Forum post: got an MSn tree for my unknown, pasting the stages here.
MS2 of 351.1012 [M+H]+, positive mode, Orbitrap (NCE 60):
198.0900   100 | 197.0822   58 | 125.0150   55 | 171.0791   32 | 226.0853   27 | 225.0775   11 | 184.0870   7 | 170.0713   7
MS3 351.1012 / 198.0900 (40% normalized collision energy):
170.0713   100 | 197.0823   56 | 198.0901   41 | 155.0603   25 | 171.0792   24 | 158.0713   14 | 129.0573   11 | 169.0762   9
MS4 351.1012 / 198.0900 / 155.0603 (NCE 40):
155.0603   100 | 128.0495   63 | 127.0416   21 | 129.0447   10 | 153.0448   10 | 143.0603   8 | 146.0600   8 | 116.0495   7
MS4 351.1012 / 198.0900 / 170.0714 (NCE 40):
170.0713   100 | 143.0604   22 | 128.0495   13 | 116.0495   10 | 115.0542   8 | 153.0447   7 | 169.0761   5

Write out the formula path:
C19H16ClN4O+, minus C8H6ClO gives C11H10N4+, minus CH3N2 gives C10H7N2+
C19H16ClN4O+, minus C8H6ClO gives C11H10N4+, minus CH2N gives C10H8N3+
Question: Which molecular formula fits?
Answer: C19H15ClN4O
Question: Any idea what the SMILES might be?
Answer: Nc1n[nH]c2cc(-c3ccc(=O)n(Cc4cccc(Cl)c4)c3)ccc12
